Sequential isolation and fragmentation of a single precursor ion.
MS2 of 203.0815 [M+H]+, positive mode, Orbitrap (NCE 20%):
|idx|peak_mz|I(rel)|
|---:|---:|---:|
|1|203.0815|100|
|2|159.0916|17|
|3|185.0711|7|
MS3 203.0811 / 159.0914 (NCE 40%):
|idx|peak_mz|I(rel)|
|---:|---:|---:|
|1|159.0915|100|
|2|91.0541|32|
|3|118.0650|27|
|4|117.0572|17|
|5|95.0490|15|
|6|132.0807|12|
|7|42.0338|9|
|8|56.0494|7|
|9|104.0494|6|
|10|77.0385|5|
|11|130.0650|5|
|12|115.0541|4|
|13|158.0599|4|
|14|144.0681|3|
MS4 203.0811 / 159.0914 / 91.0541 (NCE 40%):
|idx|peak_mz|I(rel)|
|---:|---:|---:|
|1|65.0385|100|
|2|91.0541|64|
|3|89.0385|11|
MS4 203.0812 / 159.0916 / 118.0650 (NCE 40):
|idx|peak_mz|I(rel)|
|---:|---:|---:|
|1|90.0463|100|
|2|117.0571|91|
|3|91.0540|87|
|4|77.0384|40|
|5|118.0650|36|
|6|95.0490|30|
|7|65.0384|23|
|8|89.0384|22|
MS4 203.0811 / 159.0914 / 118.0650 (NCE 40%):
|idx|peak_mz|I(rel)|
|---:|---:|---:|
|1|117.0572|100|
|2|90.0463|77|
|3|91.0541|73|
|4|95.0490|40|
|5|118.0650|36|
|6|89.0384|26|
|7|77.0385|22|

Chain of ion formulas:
C11H11N2O2+, minus CO2 gives C10H11N2+, minus C2H3N gives C8H8N+
C11H11N2O2+, minus CO2 gives C10H11N2+, minus C2H3N gives C8H8N+
FORMULA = C11H10N2O2
SMILES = Cc1nn(-c2ccccc2)cc1C(=O)O
